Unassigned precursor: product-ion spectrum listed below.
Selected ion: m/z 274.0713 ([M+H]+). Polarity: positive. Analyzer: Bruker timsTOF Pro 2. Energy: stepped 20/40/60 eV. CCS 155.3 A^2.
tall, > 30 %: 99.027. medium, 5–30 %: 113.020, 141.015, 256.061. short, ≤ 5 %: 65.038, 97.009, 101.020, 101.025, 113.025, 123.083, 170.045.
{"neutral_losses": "H2O (water) to 256.061", "formula": "C12H13F2NO2S", "groups": "amide; alcohol; thioether; benzene ring; aryl fluoride", "smiles": "O=C(NCC1(O)CCSC1)c1cccc(F)c1F"}
